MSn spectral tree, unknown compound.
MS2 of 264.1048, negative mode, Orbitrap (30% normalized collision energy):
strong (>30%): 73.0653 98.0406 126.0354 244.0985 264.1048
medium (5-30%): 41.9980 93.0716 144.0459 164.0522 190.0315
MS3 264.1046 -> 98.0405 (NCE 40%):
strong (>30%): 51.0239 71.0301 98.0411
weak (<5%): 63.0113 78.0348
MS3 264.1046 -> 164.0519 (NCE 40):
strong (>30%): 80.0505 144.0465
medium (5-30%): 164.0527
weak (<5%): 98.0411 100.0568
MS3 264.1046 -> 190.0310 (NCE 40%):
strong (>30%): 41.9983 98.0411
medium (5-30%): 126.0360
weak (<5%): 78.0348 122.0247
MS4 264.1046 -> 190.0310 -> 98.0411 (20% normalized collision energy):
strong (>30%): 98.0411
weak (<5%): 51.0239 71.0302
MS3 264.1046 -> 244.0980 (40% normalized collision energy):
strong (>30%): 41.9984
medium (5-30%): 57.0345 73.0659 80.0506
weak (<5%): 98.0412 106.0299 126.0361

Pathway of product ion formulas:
C11H16F2NO4- -(C6H11FO4)-> C5H5FN-
C11H16F2NO4- -(FH)-> C11H15FNO4-
ADDUCT: [M-H]-
FORMULA: C11H17F2NO4
SMILES: CC(C)(C)OC(=O)N1CC(F)(F)CC1(C)C(=O)O
